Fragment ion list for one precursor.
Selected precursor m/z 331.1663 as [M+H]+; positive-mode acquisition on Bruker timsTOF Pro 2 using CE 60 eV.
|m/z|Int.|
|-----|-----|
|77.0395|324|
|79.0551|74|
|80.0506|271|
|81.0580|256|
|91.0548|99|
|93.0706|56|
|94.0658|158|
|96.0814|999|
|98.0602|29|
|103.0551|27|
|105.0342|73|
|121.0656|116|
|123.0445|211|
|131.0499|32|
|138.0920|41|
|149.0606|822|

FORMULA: C18H22N2O4
SMILES: Cc1noc(C)c1C(C)(C)NC(=O)Cc1ccc2c(c1)OCCO2
